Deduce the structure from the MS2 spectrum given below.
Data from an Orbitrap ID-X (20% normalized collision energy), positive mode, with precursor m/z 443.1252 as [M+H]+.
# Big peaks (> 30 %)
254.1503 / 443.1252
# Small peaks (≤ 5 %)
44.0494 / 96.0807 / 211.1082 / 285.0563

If [M+H]+ is correct, the neutral compound is 443.1252 - 1.0073 = 442.1179 Da.
formula_candidates=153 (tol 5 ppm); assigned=C19H24Cl2N4O4; error=+1.0 ppm; rdbe=9
Candidate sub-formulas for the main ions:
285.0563 C13H15Cl2N2O+, loss of C6H10N2O3
254.1503 C12H20N3O3+, loss of C7H5Cl2NO
It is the C19H24Cl2N4O4 compound drawn as COCCN1C(=O)CN(C2CCN(CC(=O)Nc3ccc(Cl)c(Cl)c3)CC2)C1=O.
